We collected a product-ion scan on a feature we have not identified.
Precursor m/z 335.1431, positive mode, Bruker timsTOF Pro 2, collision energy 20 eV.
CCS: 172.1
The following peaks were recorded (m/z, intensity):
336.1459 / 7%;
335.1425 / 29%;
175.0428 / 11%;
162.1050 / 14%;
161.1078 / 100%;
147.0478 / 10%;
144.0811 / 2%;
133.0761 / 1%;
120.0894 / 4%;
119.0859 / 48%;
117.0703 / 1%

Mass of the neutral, [M+H]+ basis: 335.1431 - 1.0073 = 334.1358 Da
Mass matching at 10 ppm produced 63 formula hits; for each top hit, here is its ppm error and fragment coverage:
C15H16F2N6O +1.4 ppm, 97%
C12H17F3N6O2 -2.0 ppm, 97%
C17H22N2O3S +2.1 ppm, 97%
C13H21F2N4O2P -3.6 ppm, 97%
Coverage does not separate C17H22N2O3S from C15H16F2N6O; the formula is C17H22N2O3S (+2.1 ppm, RDBE 8).
Diagnostic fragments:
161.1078 C10H13N2+, loss of C7H10O3S
147.0478 C6H11O2S+, loss of C11H12N2O
119.0859 C9H11+, loss of C8H12N2O3S
Proposed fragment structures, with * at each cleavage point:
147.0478 *CC1CCCS(=O)(=O)C1
119.0859 *Cc1ccccc1CC
What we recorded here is 3-({3-[(2-ethylphenyl)methyl]-1,2,4-oxadiazol-5-yl}methyl)-1lambda6-thiane-1,1-dione, with formula C17H22N2O3S and SMILES CCc1ccccc1Cc1noc(CC2CCCS(=O)(=O)C2)n1.
